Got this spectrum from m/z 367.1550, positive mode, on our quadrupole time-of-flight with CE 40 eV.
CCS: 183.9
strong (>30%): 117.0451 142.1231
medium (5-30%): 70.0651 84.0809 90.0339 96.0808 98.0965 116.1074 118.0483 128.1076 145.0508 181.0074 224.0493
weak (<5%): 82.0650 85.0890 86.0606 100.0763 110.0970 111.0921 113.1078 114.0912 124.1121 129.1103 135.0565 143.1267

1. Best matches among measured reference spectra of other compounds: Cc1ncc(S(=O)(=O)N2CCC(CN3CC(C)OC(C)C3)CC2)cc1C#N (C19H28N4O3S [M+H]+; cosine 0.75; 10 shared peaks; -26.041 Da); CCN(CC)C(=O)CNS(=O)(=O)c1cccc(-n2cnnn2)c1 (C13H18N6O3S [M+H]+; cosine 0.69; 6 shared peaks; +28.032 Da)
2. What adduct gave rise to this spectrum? [M+H]+
3. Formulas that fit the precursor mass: C15H22N6O3S (+0.9 ppm), C14H27ClN4O3S (-4.1 ppm), C17H23ClN4O3 (+5.1 ppm), C15H24F6OS (+6.9 ppm); 91 CHNOPSFCl formulas within 10 ppm
4. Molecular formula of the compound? C15H22N6O3S
5. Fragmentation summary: 145.0508 C7H5N4+, 142.1231 C8H16NO+, 128.1076 C7H14NO+, 116.1074 C6H14NO+, 98.0965 C6H12N+, 96.0808 C6H10N+, 84.0809 C5H10N+, 70.0651 C4H8N+
6. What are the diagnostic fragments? 100.0763 = methylene-morpholinium
7. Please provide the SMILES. CC1CN(CCNS(=O)(=O)c2cccc(-n3cnnn3)c2)CC(C)O1
